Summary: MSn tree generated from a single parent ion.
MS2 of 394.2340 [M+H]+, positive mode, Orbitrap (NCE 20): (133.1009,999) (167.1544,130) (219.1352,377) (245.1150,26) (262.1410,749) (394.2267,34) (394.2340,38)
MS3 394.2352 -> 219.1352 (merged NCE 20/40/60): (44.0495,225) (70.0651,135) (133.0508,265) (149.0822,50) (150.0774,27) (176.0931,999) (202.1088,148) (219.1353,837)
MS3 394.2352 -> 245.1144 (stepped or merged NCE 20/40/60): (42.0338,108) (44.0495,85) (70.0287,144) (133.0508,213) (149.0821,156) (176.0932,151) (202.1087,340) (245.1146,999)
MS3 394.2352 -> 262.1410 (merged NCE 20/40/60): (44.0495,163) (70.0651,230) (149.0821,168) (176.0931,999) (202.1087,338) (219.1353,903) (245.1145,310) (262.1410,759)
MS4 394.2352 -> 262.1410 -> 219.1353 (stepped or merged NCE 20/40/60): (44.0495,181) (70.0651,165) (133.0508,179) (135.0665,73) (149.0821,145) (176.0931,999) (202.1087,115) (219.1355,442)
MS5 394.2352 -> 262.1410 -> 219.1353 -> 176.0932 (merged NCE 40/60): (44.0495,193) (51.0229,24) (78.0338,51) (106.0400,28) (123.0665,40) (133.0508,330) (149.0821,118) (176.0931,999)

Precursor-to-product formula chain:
C21H28N7O+ -(C11H13NO)-> C10H15N6+
C21H28N7O+ -(C10H15N)-> C11H13N6O+
C21H28N7O+ -(C10H12)-> C11H16N7O+ -(CHNO)-> C10H15N6+ -(C2H5N)-> C8H10N5+
formula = C21H27N7O
smiles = Cc1cc(C)cc(C(C)NC(=O)N2CCN(c3ncnc4c3cnn4C)CC2)c1
